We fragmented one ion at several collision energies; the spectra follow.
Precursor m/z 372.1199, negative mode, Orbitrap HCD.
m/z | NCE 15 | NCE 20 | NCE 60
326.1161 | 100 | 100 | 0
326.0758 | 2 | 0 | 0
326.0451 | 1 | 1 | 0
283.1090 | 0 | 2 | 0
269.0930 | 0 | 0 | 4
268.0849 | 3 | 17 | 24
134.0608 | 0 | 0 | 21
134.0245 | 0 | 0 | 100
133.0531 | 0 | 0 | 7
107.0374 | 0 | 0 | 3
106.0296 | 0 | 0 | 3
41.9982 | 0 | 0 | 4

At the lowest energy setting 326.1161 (C17H16N3O4-) is the base peak; at the highest, 134.0245 (C7H4NO2-) is.
Q: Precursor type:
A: [M+HCOO]-
Q: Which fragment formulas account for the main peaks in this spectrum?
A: 326.1161 C17H16N3O4-, 268.0849 C15H12N2O3-, 134.0608 C8H8NO-, 134.0245 C7H4NO2-
Q: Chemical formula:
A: C17H17N3O4
Q: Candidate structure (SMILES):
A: NC(=O)COc1ccc(NC(=O)c2cc(C3CC3)[nH]c(=O)c2)cc1
